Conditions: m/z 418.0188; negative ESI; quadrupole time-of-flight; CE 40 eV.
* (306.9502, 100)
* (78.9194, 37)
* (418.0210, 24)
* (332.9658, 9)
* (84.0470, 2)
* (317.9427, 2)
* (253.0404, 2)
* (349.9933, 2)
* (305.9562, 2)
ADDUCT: [M-H]-
FORMULA: C16H14BrF4N3O
SMILES: O=C(NCCNc1cc(C(F)(F)F)nc2c(F)cc(Br)cc12)C1CC1
